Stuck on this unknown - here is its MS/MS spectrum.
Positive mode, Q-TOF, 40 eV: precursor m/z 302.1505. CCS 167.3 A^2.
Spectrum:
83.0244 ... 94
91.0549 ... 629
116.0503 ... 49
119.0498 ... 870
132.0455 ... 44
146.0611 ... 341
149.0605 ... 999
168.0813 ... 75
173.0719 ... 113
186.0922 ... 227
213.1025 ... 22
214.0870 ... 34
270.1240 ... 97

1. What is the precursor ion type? [M+H]+
2. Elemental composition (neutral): C16H19N3O3
3. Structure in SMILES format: n1c(C)noc1C1CCN(C(=O)c2ccccc2COC)C1
